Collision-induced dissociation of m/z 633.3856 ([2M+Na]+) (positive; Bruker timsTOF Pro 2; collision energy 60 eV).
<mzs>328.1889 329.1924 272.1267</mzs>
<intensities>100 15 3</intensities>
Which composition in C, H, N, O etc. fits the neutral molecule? C18H27NO3. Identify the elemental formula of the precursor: C36H54N2NaO6+. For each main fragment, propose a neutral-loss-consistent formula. 328.1889 C18H27NNaO3+. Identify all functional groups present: amide, alcohol, benzene ring. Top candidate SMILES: CC(C)(C)OCc1ccccc1C(=O)NCC1CCCC1O.
